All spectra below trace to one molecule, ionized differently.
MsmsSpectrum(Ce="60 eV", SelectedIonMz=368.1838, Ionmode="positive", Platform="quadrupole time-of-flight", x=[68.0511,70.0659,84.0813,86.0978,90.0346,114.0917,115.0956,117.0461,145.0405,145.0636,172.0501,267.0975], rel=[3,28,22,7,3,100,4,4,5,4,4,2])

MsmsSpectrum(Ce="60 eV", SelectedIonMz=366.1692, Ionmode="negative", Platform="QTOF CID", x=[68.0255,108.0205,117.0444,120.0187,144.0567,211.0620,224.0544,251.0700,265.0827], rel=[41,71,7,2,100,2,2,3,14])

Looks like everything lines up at 367.1765 from 368.1838 as [M+H]+, 367.1765 from 366.1692 as [M-H]- neutral.
formula	C18H21N7O2
fragments	from the [M-H]- precursor, 265.0827 C13H9N6O-, 144.0567 C8H6N3-, 117.0444 C7H5N2-, 108.0205 C4H2N3O-, 68.0255 C2H2N3-
smiles	O=C(Nc1cnn(CCN2CCOCC2)c1)c1ccc(-n2cnnc2)cc1
